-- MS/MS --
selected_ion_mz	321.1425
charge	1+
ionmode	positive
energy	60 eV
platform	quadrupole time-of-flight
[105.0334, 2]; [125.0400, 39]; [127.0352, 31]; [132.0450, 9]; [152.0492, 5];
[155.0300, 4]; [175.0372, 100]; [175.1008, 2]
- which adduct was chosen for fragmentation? [M+H]+
- Monoisotopic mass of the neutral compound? 320.1348
- What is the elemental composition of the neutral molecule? C14H19F3N2O3
- Elemental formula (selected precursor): C14H20F3N2O3+
- What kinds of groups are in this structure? alcohol; urea; benzene ring; trifluoromethyl
- Can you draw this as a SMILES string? c1(OC(C)C)ccc(CNC(=O)NCCO)c(C(F)(F)F)c1
